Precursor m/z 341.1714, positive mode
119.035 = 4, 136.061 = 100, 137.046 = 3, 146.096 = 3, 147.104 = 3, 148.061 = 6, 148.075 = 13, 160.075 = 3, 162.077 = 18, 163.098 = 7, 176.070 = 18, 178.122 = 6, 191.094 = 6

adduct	[M+H]+
neutral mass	340.1648
formula	C17H20N6O2
smiles	COc1c(C)ccc(NC(=O)C(C)n2cnc3c(N)ncnc32)c1C
name	2-(6-amino-9H-purin-9-yl)-N-(3-methoxy-2,4-dimethylphenyl)propanamide
instrument	Orbitrap ID-X
collision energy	NCE 60
